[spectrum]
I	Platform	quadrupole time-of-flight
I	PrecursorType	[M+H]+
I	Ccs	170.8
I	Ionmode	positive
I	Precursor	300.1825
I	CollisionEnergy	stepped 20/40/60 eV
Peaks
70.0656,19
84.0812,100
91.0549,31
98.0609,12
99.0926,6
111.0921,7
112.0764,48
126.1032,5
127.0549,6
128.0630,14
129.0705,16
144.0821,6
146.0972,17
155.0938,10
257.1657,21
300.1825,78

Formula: C16H21N5O
Diagnostic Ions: 91.0549 = benzyl/tropylium, 70.0656 = pyrrolinium (proline/pyrrolidine immonium)
Smiles: O=C(Cn1nnnc1CCCc1ccccc1)N1CCCC1
Name: 2-[5-(3-phenylpropyl)-1H-1,2,3,4-tetrazol-1-yl]-1-(pyrrolidin-1-yl)ethan-1-one
